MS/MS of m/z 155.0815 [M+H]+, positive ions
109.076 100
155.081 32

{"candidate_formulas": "C7H10N2O2 (0.0 ppm)", "formula": "C7H10N2O2", "smiles": "Cc1ccnn1C(C)C(=O)O", "instrument": "Orbitrap ID-X", "collision_energy": "20% (normalized)"}
